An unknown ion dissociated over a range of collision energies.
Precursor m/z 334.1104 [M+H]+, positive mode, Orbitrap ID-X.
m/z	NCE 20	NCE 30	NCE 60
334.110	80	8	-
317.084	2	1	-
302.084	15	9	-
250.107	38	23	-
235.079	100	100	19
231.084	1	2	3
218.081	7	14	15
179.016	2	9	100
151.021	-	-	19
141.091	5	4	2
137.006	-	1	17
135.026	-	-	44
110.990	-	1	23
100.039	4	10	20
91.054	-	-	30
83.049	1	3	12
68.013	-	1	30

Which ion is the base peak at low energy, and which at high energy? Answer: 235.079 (C13H15O2S+) and 179.016 (C9H7O2S+), respectively.
formula	C17H19NO4S
smiles	COC(=O)C1=C(N)OC2=C(C(=O)CC(C)(C)C2)C1c1cccs1
